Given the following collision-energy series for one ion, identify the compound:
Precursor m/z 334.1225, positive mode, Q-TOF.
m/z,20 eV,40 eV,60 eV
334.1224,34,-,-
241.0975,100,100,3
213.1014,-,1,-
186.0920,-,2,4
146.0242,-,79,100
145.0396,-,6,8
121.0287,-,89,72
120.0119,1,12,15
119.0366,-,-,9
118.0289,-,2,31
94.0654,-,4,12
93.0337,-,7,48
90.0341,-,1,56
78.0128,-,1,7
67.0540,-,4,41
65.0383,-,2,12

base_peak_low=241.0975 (C14H13N2O2+); base_peak_high=146.0242 (C8H4NO2+)
1. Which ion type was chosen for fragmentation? [M+H]+
2. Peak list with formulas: 241.0975 C14H13N2O2+; 146.0242 C8H4NO2+; 120.0119 C3H6NO2S+; 118.0289 C7H4NO+; 94.0654 C6H8N+; 93.0337 C6H5O+; 90.0341 C6H4N+; 67.0540 C5H7+
3. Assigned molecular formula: C16H19N3O3S
4. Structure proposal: C(=O)(N=S(C)(C)=O)c1ccc(NC(=O)C2(C#N)CCCC2)cc1
5. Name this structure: 4-(1-cyanocyclopentaneamido)-N-[dimethyl(oxo)-lambda6-sulfanylidene]benzamide
